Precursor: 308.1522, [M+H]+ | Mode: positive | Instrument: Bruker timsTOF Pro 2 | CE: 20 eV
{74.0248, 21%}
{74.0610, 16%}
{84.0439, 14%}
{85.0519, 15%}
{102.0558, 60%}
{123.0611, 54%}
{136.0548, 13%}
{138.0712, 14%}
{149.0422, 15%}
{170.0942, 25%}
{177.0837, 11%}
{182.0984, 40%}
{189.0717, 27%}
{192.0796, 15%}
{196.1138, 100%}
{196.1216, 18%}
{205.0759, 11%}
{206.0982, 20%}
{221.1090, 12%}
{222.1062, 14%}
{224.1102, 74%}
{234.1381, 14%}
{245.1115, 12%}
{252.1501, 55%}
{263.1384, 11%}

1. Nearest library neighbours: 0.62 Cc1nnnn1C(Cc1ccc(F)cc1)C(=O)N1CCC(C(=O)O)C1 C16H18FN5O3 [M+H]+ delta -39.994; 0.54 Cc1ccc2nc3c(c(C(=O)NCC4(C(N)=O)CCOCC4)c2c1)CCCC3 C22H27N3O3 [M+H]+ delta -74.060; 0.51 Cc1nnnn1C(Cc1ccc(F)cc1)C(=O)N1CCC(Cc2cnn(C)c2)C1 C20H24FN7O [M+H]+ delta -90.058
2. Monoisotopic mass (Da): 307.1445
3. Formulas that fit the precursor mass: C15H22N3O2P (-0.1 ppm), C14H18FN5O2 (+1.5 ppm), C17H17N5O (+5.3 ppm); 23 CHNOPSFCl formulas within 10 ppm
4. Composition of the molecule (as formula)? C14H18FN5O2
5. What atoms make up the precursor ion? C14H19FN5O2+
6. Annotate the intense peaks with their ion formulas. 224.1102 C12H15FNO2+; 206.0982 C12H13FNO+; 196.1138 C11H15FNO+; 189.0717 C12H10FO+; 182.0984 C10H13FNO+; 123.0611 C8H8F+; 102.0558 C4H8NO2+; 74.0610 C3H8NO+
7. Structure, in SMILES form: Cc1nnnn1C(Cc1ccc(F)cc1)C(=O)NCCCO
